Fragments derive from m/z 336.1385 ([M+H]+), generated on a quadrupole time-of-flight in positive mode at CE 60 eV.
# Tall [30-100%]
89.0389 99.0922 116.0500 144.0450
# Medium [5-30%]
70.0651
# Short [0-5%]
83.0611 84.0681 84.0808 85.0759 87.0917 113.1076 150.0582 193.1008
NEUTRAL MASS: 335.1304
CANDIDATE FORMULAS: C9H21N9OS2 (+0.5 ppm), C14H26NO4PS (-2.4 ppm), C10H20F3N3O6 (+2.4 ppm), C16H21N3O3S (+2.6 ppm), C9H22FN3O9 (-8.3 ppm); 59 CHNOPSFCl formulas within 10 ppm
FORMULA: C16H21N3O3S
RDBE: 8
GROUPS: amide; sulfone; tertiary amine; benzene ring; indole; piperazine
SMILES: CS(=O)(=O)CCN1CCN(C(=O)c2cc3ccccc3[nH]2)CC1
NAME: 2-[4-(2-methanesulfonylethyl)piperazine-1-carbonyl]-1H-indole
